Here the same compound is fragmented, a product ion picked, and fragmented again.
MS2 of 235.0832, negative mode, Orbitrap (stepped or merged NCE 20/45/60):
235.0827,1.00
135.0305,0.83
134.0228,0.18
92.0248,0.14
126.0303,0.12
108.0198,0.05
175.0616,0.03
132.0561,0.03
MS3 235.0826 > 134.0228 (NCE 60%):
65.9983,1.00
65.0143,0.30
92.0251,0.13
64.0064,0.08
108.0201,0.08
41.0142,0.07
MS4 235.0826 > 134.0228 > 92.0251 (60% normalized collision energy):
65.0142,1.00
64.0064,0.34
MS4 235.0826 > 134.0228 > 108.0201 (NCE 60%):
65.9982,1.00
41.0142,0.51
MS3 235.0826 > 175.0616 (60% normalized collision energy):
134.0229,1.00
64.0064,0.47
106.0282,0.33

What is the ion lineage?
C10H11N4O3- -(C5H9O2)-> C5H2N4O- -(CNO)-> C4H2N3-
C10H11N4O3- -(C5H9O2)-> C5H2N4O- -(CN)-> C4H2N3O-
C10H11N4O3- -(C2H4O2)-> C8H7N4O-
Adduct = [M-H]-
Formula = C10H12N4O3
Smiles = O=c1nc[nH]c2c1ncn2C1CCC(CO)O1
Name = didanosine
